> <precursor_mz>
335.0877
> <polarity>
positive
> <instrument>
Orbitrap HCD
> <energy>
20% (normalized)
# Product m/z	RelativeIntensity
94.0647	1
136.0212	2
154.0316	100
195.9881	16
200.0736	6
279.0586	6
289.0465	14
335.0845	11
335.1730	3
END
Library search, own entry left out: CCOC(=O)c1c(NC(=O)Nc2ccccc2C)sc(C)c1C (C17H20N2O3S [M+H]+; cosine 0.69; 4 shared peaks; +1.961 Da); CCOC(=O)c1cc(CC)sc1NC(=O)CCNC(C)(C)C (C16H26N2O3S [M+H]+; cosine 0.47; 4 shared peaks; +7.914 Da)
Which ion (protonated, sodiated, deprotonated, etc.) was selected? [M+H]+
Determine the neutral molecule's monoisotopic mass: 334.0810
Molecular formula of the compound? C16H18N2O2S2
Can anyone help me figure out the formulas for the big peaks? 289.0465 C14H13N2OS2+, 195.9881 C8H6NOS2+, 154.0316 C7H8NOS+
What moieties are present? ester, aniline nitrogen, benzene ring, thiophene
What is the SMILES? CCOC(=O)c1c(NC(=S)Nc2ccccc2)sc(C)c1C
